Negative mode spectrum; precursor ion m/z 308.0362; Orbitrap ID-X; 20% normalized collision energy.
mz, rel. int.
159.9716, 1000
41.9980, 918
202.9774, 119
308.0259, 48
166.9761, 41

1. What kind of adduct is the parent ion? [M-H]-
2. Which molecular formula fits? C14H13Cl2N3O
3. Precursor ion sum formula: C14H12Cl2N3O-
4. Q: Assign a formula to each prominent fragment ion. 41.9980 CNO-
5. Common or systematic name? N-(3,4-dichlorophenyl)-N'-[2-(4-pyridinyl)ethyl]urea
6. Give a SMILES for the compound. O=C(NCCc1ccncc1)Nc1ccc(Cl)c(Cl)c1
